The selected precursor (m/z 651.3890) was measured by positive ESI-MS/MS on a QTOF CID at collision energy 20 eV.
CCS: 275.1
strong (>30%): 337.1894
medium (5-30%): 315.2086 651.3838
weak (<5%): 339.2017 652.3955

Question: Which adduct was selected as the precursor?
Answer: [2M+Na]+
Question: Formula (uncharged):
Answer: C19H26N2O2
Question: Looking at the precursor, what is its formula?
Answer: C38H52N4NaO4+
Question: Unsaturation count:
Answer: 8
